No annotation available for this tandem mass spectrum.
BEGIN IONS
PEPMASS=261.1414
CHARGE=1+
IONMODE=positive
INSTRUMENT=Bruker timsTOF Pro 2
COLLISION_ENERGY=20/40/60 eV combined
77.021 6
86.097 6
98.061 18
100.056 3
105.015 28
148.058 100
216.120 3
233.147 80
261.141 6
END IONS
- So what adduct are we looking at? [M+H]+
- what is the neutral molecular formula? C12H18F2N2O2
- What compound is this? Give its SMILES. CC(C)CC1C(=O)NCCN1C(=O)C1CC1(F)F
